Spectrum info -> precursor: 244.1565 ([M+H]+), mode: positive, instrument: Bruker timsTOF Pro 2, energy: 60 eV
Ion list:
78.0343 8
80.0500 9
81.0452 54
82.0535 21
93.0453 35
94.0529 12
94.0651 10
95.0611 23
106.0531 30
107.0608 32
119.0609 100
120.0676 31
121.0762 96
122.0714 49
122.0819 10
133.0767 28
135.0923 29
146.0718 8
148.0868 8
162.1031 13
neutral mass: 243.1484
precursor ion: C13H18N5+
fragments: 135.0923 C8H11N2+, 122.0714 C6H8N3+, 121.0762 C7H9N2+, 119.0609 C7H7N2+, 107.0608 C6H7N2+, 106.0531 C6H6N2+, 93.0453 C5H5N2+, 81.0452 C4H5N2+
formula: C13H17N5
rdbe: 8
groups: aniline nitrogen, imidazole, pyrimidine
smiles: c1(NCC2CCc3nccn3C2)cc(C)ncn1
